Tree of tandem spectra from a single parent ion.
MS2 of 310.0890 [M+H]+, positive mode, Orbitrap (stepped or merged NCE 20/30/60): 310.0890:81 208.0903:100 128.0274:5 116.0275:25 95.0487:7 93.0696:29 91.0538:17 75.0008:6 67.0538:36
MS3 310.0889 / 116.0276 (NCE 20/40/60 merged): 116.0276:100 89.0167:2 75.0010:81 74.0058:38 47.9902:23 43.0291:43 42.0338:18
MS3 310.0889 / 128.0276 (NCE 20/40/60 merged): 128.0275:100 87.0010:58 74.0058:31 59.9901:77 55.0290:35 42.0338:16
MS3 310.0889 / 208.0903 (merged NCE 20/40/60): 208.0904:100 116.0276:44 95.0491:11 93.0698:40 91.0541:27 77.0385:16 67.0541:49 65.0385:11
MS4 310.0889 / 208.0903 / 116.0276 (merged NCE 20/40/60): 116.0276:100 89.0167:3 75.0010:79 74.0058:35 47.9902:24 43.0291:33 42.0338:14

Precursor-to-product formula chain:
C13H17ClN5S+, minus C10H11ClN2 gives C3H6N3S+
C13H17ClN5S+, minus C9H11ClN2 gives C4H6N3S+
C13H17ClN5S+, minus C3H3ClN2 gives C10H14N3S+, minus C7H8 gives C3H6N3S+
FORMULA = C13H16ClN5S
SMILES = Cc1nsc(N2C3CCC2CC(n2cc(Cl)cn2)C3)n1
